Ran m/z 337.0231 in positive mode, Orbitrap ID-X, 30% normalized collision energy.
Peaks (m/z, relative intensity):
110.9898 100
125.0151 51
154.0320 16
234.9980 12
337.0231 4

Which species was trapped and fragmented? [M+H]+
Empirical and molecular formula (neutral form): C15H13ClN2OS2
SMILES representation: O=C(c1cccs1)N1CCN=C1SCc1ccccc1Cl
